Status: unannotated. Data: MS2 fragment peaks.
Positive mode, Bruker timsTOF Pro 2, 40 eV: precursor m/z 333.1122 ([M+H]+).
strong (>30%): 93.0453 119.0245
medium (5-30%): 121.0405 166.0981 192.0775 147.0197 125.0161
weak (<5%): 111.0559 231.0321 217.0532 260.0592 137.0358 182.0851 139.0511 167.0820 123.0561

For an [M+H]+ ion, the uncharged species has mass 333.1122 - 1.0073 = 332.1049 Da.
Mass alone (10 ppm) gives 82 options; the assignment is C16H17ClN4O2, error +2.8 ppm, RDBE 10.
Diagnostic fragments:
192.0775 C9H10N3O2+, loss of C7H8ClN
166.0981 C8H12N3O+, loss of C8H6ClNO
147.0197 C7H3N2O2+, loss of C9H15ClN2
125.0161 C7H6Cl+, loss of C9H12N4O2; chlorobenzyl
121.0405 C6H5N2O+, loss of C10H13ClN2O
119.0245 C6H3N2O+, loss of C10H15ClN2O
93.0453 C5H5N2+, loss of C11H13ClN2O2
Here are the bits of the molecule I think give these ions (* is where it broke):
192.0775 *C(=O)Nc1ccnc(C(=O)N(C)C)c1
166.0981 *Nc1ccnc(C(=O)N(C)C)c1
147.0197 *C(=O)Nc1ccnc(C(*)=O)c1
125.0161 *Cc1cccc(Cl)c1
Identified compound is 4-({[(3-chlorophenyl)methyl]carbamoyl}amino)-N,N-dimethylpyridine-2-carboxamide; C16H17ClN4O2; CN(C)C(=O)c1cc(NC(=O)NCc2cccc(Cl)c2)ccn1
